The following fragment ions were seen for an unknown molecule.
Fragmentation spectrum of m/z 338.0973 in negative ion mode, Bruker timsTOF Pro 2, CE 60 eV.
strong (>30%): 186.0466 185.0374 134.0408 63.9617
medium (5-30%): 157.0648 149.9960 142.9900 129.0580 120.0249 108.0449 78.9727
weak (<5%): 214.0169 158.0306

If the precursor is [M-H]-, then M = 338.0973 + 1.0073 = 339.1046 Da.
71 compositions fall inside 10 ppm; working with C15H18FN3O3S (-2.1 ppm; RDBE 8).
Main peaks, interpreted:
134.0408 C8H5FN-, loss of C7H12N2O3S
120.0249 C7H3FN-, loss of C8H14N2O3S
108.0449 C6H6NO-, loss of C9H11FN2O2S
78.9727 HNO2S-, loss of C15H16FN2O
63.9617 O2S-, loss of C15H17FN3O
Fragments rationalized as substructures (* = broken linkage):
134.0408 *Cc1ccc(F)cc1C#N
120.0249 *c1ccc(F)cc1C#N
78.9727 *NS(*)(=O)=O
Final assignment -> 1-(2-cyano-4-fluorophenyl)-N-(2,2-dimethyl-6-oxopiperidin-3-yl)methanesulfonamide, C15H18FN3O3S, Fc1ccc(CS(=O)(=O)NC2CCC(=O)NC2(C)C)c(C#N)c1
